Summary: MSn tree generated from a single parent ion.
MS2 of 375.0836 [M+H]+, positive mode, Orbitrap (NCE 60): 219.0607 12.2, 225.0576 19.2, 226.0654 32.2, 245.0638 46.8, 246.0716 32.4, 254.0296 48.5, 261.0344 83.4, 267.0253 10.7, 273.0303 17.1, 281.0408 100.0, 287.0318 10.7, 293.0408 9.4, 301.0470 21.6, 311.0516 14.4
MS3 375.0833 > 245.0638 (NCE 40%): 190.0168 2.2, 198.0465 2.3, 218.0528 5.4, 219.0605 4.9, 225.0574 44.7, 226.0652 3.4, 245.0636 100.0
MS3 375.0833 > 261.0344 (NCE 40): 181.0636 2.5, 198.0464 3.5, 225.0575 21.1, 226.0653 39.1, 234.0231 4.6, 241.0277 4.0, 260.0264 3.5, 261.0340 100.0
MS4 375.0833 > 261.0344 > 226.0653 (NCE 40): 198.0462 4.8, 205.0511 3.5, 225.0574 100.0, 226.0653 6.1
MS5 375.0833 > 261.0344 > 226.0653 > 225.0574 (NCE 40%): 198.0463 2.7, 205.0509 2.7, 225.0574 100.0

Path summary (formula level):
C15H15ClF3N4O2+ -(C3H8ClFO2)-> C12H7F2N4+
What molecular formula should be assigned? C15H14ClF3N4O2. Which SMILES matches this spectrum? Cc1[nH]c2c(N3CCOC(CO)C3)c(C#N)c(C(F)(F)F)nc2c1Cl.
